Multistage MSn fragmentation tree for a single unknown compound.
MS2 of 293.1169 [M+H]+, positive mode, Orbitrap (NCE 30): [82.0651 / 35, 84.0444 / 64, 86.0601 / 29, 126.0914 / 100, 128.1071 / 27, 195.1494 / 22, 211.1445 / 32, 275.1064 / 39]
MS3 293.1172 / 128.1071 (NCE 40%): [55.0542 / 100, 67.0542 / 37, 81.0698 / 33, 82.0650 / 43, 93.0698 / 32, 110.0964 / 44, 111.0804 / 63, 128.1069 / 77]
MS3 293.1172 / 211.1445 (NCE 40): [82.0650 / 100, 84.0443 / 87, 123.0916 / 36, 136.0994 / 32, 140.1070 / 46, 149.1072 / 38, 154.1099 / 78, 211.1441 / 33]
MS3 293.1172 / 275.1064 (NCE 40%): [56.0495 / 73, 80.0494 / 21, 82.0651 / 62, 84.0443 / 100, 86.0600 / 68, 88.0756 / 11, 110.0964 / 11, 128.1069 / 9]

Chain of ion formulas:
C11H21N2O5S+, minus C4H7NO4S gives C7H14NO+
C11H21N2O5S+, minus H2O gives C11H19N2O4S+
FORMULA: C11H20N2O5S
SMILES: O=C(O)CCC1CCN(S(=O)(=O)N2CCOCC2)C1
